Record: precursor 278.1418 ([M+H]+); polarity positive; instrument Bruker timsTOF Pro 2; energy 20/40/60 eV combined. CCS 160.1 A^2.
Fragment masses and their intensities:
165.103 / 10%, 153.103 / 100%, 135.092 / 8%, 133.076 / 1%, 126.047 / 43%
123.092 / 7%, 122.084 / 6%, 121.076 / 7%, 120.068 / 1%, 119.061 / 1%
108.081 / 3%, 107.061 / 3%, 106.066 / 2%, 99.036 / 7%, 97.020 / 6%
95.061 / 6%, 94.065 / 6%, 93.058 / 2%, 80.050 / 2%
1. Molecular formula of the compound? C13H16FN5O
2. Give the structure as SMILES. c1c(C2OCCC2CNc2ncc(F)cn2)cnn1C
